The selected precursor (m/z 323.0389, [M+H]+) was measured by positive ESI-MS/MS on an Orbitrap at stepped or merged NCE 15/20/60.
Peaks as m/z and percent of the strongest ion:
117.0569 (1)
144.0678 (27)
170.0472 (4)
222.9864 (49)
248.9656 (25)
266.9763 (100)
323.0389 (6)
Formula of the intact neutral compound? C14H15BrN2O2. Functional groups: carbamate, benzene ring, pyridine, aryl bromide. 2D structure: CC(C)(C)OC(=O)Nc1cnc2ccc(Br)cc2c1.
